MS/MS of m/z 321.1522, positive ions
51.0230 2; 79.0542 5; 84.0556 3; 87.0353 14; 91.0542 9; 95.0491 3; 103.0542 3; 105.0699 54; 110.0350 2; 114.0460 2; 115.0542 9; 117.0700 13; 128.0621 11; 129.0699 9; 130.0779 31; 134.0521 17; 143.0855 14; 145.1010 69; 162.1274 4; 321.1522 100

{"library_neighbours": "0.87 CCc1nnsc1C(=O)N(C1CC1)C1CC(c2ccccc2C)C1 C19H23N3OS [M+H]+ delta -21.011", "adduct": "[M+H]+", "formula": "C16H18F2N4O", "fragments": "145.1010 C11H13+, 134.0521 C4H6F2N3+, 105.0699 C8H9+", "smiles": "c1(C)ccccc1CC1CN(C(=O)Nc2cnn(C(F)F)c2)C1", "instrument": "Orbitrap ID-X, MSn scans merged into one pseudo-MS2", "collision_energy": "stepped or merged NCE 15/20/30/40/60"}
